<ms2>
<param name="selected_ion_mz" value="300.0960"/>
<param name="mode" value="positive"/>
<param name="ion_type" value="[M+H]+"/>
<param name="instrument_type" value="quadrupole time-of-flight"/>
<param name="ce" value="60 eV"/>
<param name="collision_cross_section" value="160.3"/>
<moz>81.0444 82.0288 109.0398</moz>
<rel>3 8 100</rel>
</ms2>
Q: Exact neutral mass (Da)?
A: 299.0882
Q: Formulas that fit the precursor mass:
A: C13H12F3N3O2 (+1.9 ppm), C12H17ClF3NO2 (-4.2 ppm), C19H10FN3 (+9.5 ppm); 38 CHNOPSFCl formulas within 10 ppm
Q: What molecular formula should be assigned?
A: C13H12F3N3O2
Q: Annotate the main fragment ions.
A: 109.0398 C5H5N2O+; 81.0444 C4H5N2+
Q: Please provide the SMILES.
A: Cn1cc(C(=O)Nc2ccc(F)cc2OCC(F)F)cn1
Q: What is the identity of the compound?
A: N-[2-(2,2-difluoroethoxy)-4-fluorophenyl]-1-methyl-1H-pyrazole-4-carboxamide
